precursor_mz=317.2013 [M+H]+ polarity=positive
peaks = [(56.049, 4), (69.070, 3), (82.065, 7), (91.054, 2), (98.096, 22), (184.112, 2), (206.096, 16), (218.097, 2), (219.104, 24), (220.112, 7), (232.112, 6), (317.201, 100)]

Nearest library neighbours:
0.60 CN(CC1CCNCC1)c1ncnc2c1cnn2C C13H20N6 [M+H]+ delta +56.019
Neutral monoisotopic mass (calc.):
316.1939
Molecular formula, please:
C22H24N2
What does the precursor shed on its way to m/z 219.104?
C6H12N
How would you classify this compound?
Phenylquinolines
Candidate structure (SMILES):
c1ccc(-c2cc(CCC3CCNCC3)c3ccccc3n2)cc1
Common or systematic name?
Pipequaline
MS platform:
Orbitrap ID-X
Which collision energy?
NCE 20/60 merged
